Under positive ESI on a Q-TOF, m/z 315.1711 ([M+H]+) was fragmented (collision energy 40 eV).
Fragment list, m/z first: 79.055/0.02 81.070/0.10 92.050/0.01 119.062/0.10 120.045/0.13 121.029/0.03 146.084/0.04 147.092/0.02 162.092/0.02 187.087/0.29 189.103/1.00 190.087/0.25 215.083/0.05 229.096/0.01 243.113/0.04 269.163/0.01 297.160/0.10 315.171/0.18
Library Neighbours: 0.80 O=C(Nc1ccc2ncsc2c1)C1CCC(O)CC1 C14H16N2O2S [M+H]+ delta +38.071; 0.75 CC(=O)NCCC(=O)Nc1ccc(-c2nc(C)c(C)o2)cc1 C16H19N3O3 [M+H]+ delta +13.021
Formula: C18H22N2O3
Groups: amide, alcohol, benzene ring
Smiles: Cc1nc(-c2ccc(NC(=O)C3CCC(O)CC3)cc2)oc1C
